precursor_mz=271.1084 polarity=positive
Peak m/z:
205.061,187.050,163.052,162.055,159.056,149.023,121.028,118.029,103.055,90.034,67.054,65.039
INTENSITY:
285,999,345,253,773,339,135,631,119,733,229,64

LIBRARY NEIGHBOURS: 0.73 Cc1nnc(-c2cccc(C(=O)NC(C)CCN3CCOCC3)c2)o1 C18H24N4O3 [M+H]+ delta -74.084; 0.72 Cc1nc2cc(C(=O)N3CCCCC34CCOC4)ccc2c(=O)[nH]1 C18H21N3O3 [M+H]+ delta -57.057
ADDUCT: [M+H-CH3OH]+
NEUTRAL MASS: 302.1267
CANDIDATE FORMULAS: C16H18N2O4 (+2.3 ppm), C19H17F3 (-3.0 ppm), C17H19FN2S (+6.8 ppm), C16H21ClF2O (+8.1 ppm); 40 CHNOPSFCl formulas within 10 ppm
FORMULA: C16H18N2O4
FRAGMENTS: 205.061 C10H9N2O3+; 187.050 C10H7N2O2+; 163.052 C8H7N2O2+; 159.056 C9H7N2O+; 121.028 C7H5O2+; 103.055 C8H7+; 67.054 C5H7+; 65.039 C5H5+
SMILES: c1(-c2cccc(C(=O)OC3CCCC3OC)c2)nnc(C)o1
NAME: 2-methoxycyclopentyl 3-(5-methyl-1,3,4-oxadiazol-2-yl)benzoate
INSTRUMENT: Bruker timsTOF Pro 2
COLLISION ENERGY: 40 eV
CCS: 163.9
